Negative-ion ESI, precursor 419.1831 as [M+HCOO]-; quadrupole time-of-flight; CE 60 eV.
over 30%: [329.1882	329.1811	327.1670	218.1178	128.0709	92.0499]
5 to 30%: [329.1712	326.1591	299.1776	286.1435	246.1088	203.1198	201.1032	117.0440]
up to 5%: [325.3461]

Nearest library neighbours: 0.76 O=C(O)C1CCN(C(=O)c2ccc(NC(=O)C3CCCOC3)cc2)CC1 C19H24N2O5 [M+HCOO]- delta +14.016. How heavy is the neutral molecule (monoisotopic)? 374.1842. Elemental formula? C20H26N2O5. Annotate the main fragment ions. 218.1178 C13H16NO2-, 128.0709 C6H10NO2-, 92.0499 C6H6N-. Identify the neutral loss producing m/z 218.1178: C8H11NO5. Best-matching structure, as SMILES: O1CCC(C(=O)Nc2ccc(C(=O)N3CCC(C(=O)O)CC3)cc2)CC1C.
